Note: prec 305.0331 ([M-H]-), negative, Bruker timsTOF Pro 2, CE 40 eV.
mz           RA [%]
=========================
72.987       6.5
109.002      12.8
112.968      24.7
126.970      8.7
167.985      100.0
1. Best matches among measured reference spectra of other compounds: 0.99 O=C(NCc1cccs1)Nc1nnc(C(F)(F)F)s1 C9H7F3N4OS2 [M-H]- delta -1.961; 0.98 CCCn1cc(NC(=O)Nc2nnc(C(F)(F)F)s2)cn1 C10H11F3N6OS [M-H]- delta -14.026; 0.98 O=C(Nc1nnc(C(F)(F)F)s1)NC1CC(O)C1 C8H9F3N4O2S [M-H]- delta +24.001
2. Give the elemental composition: C10H9F3N4O2S
3. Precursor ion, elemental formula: C10H8F3N4O2S-
4. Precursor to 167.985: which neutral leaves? C7H7NO2
5. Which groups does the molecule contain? urea; furan; trifluoromethyl
6. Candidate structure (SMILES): CC(NC(=O)Nc1nnc(C(F)(F)F)s1)c1ccco1
